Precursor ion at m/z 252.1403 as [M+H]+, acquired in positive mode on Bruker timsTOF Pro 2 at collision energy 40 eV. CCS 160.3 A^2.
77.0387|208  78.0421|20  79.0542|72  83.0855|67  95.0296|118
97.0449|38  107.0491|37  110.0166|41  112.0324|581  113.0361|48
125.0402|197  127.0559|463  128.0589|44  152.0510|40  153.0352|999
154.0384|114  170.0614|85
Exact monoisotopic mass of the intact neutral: 251.1322
Top-ranked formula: C14H18FNO2
What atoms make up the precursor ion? C14H19FNO2+
Proposed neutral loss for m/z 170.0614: C6H10
Fingerprint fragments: 77.0387 = phenyl
Hydrogen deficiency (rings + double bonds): 6
Best-matching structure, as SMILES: COc1ccc(C(=O)NC2CCCCC2)cc1F
